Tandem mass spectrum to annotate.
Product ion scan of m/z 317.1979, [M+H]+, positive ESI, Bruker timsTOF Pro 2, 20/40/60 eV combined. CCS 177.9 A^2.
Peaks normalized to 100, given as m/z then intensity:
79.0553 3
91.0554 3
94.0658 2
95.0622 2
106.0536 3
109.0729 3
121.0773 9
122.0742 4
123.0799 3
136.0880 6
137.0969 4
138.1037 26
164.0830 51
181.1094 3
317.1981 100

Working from [M+H]+: M = 317.1979 - 1.0073 = 316.1906 Da.
18 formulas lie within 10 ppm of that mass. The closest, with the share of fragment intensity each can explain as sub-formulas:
C10H24N10S 0.0 ppm, 94%
C17H24N4O2 +2.2 ppm, 100%
C10H21FN10O +7.1 ppm, 97%
Parsimony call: C17H24N4O2 (+2.2 ppm, RDBE 8) beats C10H21FN10O, which covers the fragments equally but needs more heteroatom kinds.
What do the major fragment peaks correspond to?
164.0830 C8H10N3O+, loss of C9H15NO
138.1037 C7H12N3+, loss of C10H13NO2
137.0969 C9H13O+, loss of C8H12N4O
136.0880 C7H10N3+, loss of C10H15NO2
123.0799 C8H11O+, loss of C9H14N4O
122.0742 C6H8N3+, loss of C11H17NO2
121.0773 C7H9N2+, loss of C10H16N2O2
Substructure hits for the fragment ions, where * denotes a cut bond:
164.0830 *C(=O)Nc1ccc(N(C)C)cn1
138.1037 *Nc1ccc(N(C)C)cn1
137.0969 *C1C2CCOC2C12CCC2
136.0880 *Nc1ccc(N(C)C)cn1
All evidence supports C17H24N4O2 with the connectivity CN(C)c1ccc(NC(=O)NC2C3CCOC3C23CCC3)nc1.
